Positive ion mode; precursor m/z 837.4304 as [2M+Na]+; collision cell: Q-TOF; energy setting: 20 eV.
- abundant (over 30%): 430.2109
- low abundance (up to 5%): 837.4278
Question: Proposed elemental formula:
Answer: C24H29N3O3
